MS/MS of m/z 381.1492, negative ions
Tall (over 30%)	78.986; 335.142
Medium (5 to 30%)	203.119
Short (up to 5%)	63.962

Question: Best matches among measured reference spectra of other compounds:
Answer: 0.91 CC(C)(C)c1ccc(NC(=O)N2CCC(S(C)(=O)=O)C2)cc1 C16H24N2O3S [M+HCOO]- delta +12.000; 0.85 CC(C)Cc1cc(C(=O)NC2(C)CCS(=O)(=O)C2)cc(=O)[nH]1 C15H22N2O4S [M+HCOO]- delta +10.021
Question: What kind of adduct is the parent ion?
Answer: [M+HCOO]-
Question: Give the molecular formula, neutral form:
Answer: C17H24N2O3S
Question: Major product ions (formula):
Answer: 335.142 C17H23N2O3S-, 203.119 C12H15N2O-, 78.986 CH3O2S-
Question: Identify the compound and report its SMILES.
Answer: CC1CCC(NC(=O)N2CCC(S(C)(=O)=O)C2)c2ccccc21
Question: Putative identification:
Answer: 3-methanesulfonyl-N-(4-methyl-1,2,3,4-tetrahydronaphthalen-1-yl)pyrrolidine-1-carboxamide
Question: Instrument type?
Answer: Bruker timsTOF Pro 2
Question: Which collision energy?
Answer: 20 eV
Question: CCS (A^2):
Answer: 190.8
